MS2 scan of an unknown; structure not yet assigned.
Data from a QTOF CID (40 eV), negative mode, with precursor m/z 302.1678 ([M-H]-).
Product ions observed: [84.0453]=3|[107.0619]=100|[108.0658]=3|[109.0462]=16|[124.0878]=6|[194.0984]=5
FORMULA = C17H22FN3O
SMILES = C(C(=O)NC(C)(C)c1ncc[nH]1)C(C)Cc1cccc(F)c1
